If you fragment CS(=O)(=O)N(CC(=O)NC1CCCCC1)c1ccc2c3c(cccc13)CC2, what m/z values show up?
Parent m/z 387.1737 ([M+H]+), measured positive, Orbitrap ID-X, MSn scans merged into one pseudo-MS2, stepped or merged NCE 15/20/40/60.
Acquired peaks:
117.0573 2
139.0541 8 C11H7+
140.0620 4 C11H8+
152.0620 3 C12H8+
153.0698 20 C12H9+
154.0651 3
154.0776 20 C12H10+
155.0854 7 C12H11+
166.0652 4 C12H8N+
167.0730 25
182.0965 100 C13H12N+
308.1884 97 C20H24N2O+
